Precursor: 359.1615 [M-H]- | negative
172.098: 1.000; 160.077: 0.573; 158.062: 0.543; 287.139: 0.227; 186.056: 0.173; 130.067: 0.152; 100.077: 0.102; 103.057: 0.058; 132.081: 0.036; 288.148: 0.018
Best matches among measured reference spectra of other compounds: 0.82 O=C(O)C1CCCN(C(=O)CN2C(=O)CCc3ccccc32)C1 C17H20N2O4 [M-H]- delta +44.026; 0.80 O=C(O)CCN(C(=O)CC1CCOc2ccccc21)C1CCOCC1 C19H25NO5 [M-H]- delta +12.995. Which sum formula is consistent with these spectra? C19H24N2O5. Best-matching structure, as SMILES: CN1C(=O)CC(C(=O)N(CCC(=O)O)C2CCOCC2)c2ccccc21. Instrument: Bruker timsTOF Pro 2. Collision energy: 40 eV. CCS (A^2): 190.5.
